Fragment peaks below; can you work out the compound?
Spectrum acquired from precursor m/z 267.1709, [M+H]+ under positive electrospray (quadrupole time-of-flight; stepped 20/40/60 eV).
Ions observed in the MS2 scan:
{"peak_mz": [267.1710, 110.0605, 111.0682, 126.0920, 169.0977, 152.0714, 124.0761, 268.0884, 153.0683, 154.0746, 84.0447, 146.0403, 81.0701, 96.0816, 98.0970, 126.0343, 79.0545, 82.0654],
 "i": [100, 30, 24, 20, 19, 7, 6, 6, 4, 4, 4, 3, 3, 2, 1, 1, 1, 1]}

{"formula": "C14H22N2O3", "smiles": "C1COC(CC)C1NC(=O)c1oc(C(C)C)nc1C"}
